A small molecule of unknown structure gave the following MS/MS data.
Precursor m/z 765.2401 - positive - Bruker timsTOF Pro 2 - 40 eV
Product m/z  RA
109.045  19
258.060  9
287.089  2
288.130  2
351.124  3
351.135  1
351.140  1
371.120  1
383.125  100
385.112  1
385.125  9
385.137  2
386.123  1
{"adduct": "[2M+H]+", "neutral_mass": "382.1163", "precursor_ion": "C36H41F4N4O6S2+", "fragments": "258.060 C11H13FNO3S+", "formula": "C18H20F2N2O3S", "name": "5-(diethylsulfamoyl)-2-fluoro-N-[(4-fluorophenyl)methyl]benzamide", "smiles": "Fc1ccc(CNC(=O)c2cc(S(=O)(=O)N(CC)CC)ccc2F)cc1"}
